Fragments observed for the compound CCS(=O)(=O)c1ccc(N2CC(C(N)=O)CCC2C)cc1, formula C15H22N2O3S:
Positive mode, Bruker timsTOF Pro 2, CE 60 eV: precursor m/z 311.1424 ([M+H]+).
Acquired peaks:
104.050[13] = C7H6N+,
105.058[100] = C7H7N+,
117.058[27] = C8H7N+,
118.065[22] = C8H8N+,
119.073[15] = C8H9N+,
130.066[66] = C9H8N+,
132.081[21] = C9H10N+,
133.089[69] = C9H11N+,
144.082[30] = C10H10N+,
152.017[7] = C7H6NOS+,
158.097[49] = C11H12N+,
166.033[11] = C8H8NOS+,
170.028[29] = C7H8NO2S+,
172.114[13],
173.120[56] = C12H15N+,
198.059[24] = C9H12NO2S+
CCS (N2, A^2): 175.6
